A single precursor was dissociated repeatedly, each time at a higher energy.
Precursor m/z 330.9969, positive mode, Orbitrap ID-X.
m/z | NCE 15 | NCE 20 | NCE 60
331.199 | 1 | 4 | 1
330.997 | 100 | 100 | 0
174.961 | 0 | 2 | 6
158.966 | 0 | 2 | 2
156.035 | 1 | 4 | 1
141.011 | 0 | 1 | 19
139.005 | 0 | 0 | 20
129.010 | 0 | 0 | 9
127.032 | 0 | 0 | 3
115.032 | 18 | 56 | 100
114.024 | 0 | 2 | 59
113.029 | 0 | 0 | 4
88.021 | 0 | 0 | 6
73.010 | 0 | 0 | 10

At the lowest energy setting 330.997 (C12H12ClN2O3S2+) is the base peak; at the highest, 115.032 (C4H7N2S+) is.
adduct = [M+H]+
fragments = 141.011 C5H5N2OS+, 115.032 C4H7N2S+, 114.024 C4H6N2S+
formula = C12H11ClN2O3S2
smiles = Cc1csc(NC(=O)CS(=O)(=O)c2ccc(Cl)cc2)n1
